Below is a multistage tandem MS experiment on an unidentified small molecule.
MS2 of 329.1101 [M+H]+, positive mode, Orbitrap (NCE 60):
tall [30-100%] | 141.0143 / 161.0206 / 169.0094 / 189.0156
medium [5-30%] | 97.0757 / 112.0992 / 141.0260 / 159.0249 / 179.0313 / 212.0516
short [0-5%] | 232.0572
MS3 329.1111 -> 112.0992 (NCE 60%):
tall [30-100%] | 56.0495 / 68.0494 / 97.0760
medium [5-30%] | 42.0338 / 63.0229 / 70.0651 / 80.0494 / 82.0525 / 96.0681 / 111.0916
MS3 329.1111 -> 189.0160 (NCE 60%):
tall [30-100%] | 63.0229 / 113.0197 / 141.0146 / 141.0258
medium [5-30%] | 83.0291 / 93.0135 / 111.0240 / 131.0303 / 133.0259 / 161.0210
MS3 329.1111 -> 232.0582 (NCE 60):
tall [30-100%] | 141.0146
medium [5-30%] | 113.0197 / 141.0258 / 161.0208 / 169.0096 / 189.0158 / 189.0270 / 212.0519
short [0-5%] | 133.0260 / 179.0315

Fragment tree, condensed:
C15H16F3N2O3+ -(C9H4F3O3)-> C6H12N2+
C15H16F3N2O3+ -(C7H12N2O)-> C8H4F3O2+
C15H16F3N2O3+ -(C5H7NO)-> C10H9F3NO2+
formula	C15H15F3N2O3
smiles	O=C1CN(C(=O)c2cc(O)ccc2C(F)(F)F)CCN1C1CC1
